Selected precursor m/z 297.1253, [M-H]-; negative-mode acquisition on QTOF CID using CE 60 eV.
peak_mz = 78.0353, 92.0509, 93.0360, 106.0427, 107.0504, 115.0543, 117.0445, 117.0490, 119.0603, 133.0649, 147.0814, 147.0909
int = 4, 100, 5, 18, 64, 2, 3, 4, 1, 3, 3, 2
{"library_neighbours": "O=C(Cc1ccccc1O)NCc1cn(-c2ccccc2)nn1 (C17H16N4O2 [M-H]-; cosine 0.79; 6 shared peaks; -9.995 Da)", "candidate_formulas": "C14H25ClF2S (-2.6 ppm), C17H18N2O3 (+2.8 ppm), C16H23ClO3 (-3.3 ppm); 32 CHNOPSFCl formulas within 10 ppm", "formula": "C17H18N2O3", "fragments": "107.0504 C7H7O-, 106.0427 C7H6O-, 93.0360 C6H5O-, 92.0509 C6H6N-, 78.0353 C5H4N-", "smiles": "CC1CN(Cc2ncccc2C(=O)O)Cc2ccccc2O1"}
